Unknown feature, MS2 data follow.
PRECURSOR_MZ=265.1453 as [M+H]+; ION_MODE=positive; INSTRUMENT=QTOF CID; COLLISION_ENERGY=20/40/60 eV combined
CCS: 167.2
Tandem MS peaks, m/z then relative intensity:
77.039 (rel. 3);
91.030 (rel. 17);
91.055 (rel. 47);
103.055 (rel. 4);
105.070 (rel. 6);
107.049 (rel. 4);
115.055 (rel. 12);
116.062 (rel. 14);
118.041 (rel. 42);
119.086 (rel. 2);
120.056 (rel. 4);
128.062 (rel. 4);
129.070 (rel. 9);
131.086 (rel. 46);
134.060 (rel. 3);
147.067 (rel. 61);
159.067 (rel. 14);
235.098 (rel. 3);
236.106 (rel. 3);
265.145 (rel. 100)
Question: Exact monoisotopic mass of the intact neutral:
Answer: 264.1375
Question: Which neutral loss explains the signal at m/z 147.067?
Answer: C9H10
Question: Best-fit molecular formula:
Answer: C16H16N4
Question: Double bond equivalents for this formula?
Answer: 11
Question: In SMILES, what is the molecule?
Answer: CC1c2ccccc2CCN1c1ccc(C#N)c(N)n1
